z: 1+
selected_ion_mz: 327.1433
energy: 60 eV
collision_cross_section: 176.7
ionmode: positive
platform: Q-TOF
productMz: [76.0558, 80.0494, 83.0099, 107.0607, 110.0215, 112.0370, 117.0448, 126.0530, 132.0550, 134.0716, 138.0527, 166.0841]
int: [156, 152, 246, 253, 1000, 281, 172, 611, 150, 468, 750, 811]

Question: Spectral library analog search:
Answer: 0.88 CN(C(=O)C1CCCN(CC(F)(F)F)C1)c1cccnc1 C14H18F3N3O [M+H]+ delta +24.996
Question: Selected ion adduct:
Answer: [M+H]+
Question: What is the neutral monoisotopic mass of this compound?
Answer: 326.1354
Question: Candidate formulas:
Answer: C15H17F3N4O (+1.8 ppm), C12H24ClFN4OS (+5.2 ppm), C14H21F3O5 (+5.9 ppm); 47 CHNOPSFCl formulas within 10 ppm
Question: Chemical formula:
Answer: C15H17F3N4O
Question: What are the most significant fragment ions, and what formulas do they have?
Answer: 166.0841 C7H11F3N+; 138.0527 C5H7F3N+; 134.0716 C7H8N3+; 126.0530 C4H7F3N+; 110.0215 C3H3F3N+
Question: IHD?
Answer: 8
Question: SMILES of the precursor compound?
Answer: O=C(Nc1ccc2c[nH]nc2c1)C1CCCN(CC(F)(F)F)C1
